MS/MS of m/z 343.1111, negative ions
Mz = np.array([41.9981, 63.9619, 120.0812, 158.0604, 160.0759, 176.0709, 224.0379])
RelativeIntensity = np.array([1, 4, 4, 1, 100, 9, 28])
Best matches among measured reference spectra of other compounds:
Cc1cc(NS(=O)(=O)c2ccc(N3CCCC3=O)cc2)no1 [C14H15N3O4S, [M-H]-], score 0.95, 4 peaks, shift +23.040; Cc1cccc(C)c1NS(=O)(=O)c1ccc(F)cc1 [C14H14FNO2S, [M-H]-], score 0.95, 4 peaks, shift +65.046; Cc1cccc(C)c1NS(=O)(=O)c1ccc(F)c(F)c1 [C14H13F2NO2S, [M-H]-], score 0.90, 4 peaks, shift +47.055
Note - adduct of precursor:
[M-H]-
Calculate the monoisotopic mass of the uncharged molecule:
344.1195
Which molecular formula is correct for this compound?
C18H20N2O3S
MS2 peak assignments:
224.0379 C10H10NO3S-, 160.0759 C10H10NO-, 120.0812 C8H10N-, 63.9619 O2S-
Compute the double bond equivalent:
10
Give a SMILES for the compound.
Cc1cccc(C)c1NS(=O)(=O)c1ccc(C2CNC(=O)C2)cc1
Molecule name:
N-(2,6-dimethylphenyl)-4-(5-oxo-3-pyrrolidinyl)benzenesulfonamide
Which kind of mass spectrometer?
Orbitrap ID-X
Energy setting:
60% (normalized)
